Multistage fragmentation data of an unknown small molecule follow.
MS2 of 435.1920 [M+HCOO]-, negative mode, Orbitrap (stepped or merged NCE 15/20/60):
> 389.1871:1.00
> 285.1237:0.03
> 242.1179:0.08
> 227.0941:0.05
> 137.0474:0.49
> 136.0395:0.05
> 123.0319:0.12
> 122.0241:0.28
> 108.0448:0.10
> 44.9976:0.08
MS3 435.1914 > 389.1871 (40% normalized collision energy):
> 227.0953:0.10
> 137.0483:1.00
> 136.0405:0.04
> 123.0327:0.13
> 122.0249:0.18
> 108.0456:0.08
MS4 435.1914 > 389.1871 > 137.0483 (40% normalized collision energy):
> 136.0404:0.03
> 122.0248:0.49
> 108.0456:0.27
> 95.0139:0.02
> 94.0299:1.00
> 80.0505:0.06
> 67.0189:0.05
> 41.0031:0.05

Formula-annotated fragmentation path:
C25H27N2O5- -(CH2O2)-> C24H25N2O3- -(C17H18NO)-> C7H7NO2-
{"formula": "C24H26N2O3", "smiles": "Cc1ccc(COc2cn(CC(=O)NCCc3ccccc3)c(C)cc2=O)cc1"}
